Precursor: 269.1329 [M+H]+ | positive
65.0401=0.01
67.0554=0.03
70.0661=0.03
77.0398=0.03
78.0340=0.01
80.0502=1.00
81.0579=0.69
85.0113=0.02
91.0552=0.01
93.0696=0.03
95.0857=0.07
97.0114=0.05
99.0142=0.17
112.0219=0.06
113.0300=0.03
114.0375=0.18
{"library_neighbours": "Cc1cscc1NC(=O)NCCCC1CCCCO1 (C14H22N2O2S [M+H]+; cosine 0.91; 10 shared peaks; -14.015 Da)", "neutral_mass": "268.1245", "formula": "C13H20N2O2S", "smiles": "Cc1ccc(NC(=O)NCC2CCCCC2O)s1", "name": "1-{[(1R,2S)-2-hydroxycyclohexyl]methyl}-3-(5-methylthiophen-2-yl)urea", "instrument": "Bruker timsTOF Pro 2", "collision_energy": "60 eV"}
